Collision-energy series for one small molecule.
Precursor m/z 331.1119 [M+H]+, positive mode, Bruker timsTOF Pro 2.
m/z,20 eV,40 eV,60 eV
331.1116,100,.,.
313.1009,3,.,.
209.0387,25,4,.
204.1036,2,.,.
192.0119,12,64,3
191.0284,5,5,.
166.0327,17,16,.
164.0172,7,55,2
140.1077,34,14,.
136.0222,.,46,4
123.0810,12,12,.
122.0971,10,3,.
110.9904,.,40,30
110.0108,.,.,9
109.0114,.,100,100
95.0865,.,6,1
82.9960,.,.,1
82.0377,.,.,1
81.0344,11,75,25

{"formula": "C17H18N2O3S", "name": "N-[4-(furan-2-yl)butan-2-yl]-2-[2-(thiophen-2-yl)-1,3-oxazol-4-yl]acetamide", "smiles": "CC(CCc1ccco1)NC(=O)Cc1coc(-c2cccs2)n1"}
